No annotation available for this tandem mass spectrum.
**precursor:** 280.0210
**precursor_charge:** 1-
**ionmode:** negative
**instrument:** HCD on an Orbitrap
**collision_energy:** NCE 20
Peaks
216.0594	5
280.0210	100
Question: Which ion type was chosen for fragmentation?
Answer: [M-H]-
Question: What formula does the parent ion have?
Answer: C11H10N3O2S2-
Question: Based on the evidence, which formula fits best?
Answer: C11H11N3O2S2
Question: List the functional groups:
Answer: sulfonamide; thiophene; pyrimidine
Question: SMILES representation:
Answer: O=S(=O)(Nc1cnc(C2CC2)nc1)c1ccsc1
